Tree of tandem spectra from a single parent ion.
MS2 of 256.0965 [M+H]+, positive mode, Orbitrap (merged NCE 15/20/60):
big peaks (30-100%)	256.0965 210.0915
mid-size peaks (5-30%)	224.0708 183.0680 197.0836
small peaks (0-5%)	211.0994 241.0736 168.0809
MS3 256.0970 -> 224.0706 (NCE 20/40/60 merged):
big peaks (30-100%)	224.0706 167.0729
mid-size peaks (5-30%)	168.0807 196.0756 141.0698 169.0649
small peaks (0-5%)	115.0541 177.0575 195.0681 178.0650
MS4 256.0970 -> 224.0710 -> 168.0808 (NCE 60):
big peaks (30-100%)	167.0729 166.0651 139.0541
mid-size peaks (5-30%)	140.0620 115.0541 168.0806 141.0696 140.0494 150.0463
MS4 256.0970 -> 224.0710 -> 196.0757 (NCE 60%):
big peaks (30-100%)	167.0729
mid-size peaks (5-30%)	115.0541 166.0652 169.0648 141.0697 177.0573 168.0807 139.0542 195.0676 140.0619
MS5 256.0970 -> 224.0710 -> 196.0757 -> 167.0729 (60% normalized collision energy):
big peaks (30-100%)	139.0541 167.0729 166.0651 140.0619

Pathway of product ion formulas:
C15H14NO3+ -(CH4O)-> C14H10NO2+ -(C2O2)-> C12H10N+
C15H14NO3+ -(CH4O)-> C14H10NO2+ -(CO)-> C13H10NO+ -(CHO)-> C12H9N+
Formula: C15H13NO3. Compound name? pranoprofen. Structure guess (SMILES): CC(C(=O)O)c1ccc2c(c1)Cc1cccnc1O2.
